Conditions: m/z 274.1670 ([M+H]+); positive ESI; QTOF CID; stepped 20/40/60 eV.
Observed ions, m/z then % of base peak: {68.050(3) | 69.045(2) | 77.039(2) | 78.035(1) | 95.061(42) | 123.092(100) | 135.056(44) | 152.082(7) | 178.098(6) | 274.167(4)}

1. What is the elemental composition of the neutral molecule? C14H19N5O
2. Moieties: amide; pyrazole
3. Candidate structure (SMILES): CCn1cc(C(C)NC(=O)c2cc3n(n2)CCC3)cn1
4. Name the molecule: N-[1-(1-ethyl-1H-pyrazol-4-yl)ethyl]-4H,5H,6H-pyrrolo[1,2-b]pyrazole-2-carboxamide
